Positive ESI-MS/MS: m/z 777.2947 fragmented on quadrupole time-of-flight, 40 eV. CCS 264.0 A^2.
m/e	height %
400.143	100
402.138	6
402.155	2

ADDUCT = [2M+Na]+
FORMULA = C17H23N5O3S
RDBE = 9
